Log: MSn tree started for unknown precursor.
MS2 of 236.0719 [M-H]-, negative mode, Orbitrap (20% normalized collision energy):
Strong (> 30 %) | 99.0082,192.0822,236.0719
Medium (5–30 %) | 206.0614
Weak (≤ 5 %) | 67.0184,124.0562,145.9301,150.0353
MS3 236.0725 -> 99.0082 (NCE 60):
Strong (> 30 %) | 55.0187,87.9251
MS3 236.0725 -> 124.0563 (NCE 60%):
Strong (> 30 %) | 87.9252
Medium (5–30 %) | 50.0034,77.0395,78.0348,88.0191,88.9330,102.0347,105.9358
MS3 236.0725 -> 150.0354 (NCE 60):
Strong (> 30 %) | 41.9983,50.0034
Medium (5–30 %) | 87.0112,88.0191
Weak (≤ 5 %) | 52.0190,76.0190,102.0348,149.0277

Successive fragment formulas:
C12H11FNO3- -(C8H8FN)-> C4H3O3-
C12H11FNO3- -(C5H4O3)-> C7H7FN-
formula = C12H12FNO3
smiles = O=C(O)C1CC(=O)N(c2ccc(C)c(F)c2)C1
